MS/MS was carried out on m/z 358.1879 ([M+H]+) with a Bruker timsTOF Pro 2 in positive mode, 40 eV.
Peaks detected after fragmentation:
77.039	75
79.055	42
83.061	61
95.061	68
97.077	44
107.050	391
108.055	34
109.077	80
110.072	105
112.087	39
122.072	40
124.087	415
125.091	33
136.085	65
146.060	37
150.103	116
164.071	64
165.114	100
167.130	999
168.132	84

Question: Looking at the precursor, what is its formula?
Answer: C18H24N5O3+
Question: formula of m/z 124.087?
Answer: C6H10N3+
Question: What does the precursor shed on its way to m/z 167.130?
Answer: C10H9NO3
Question: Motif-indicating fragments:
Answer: 77.039 = phenyl
Question: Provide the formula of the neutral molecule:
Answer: C18H23N5O3
Question: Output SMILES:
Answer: Cn1cc(N2CCN(C(=O)CNC(=O)COc3ccccc3)CC2)cn1
